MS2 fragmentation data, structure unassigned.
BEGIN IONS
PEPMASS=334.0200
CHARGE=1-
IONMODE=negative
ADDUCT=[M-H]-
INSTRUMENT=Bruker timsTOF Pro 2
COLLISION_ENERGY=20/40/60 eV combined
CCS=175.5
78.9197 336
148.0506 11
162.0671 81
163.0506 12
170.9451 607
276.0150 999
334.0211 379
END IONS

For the [M-H]- case the neutral comes to 334.0200 + 1.0073 = 335.0273 Da.
Allowing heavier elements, C14H14BrN3O2 fits at +1.0 ppm (RDBE 9).
Working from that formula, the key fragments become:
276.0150 C12H11BrN3-, loss of C2H2O2
170.9451 C6H4BrO-, loss of C8H9N3O
162.0671 C8H8N3O-, loss of C6H5BrO
78.9197 Br-, loss of C14H13N3O2; bromide
Suggested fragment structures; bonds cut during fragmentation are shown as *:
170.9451 *Oc1ccc(Br)cc1
162.0671 *CC(=O)Nc1cc(C2CC2)n[nH]1
Answer: C14H14BrN3O2, O=C(COc1ccc(Br)cc1)Nc1cc(C2CC2)n[nH]1
